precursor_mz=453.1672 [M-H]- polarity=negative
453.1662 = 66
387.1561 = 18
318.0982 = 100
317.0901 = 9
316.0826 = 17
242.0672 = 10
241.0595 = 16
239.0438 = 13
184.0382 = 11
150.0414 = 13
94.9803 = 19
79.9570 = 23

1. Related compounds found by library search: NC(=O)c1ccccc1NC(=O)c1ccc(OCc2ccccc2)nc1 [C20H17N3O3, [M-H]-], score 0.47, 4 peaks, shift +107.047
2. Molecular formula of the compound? C25H22N6O3
3. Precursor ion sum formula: C25H21N6O3-
4. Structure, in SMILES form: CC#CC(=O)N1CCC(n2c(=O)n(-c3ccc(Oc4ccccc4)cc3)c3c(N)ncnc32)C1
5. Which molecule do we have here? Tirabrutinib
6. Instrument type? Orbitrap ID-X, MSn scans merged into one pseudo-MS2
7. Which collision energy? NCE 20/40/45/60 merged
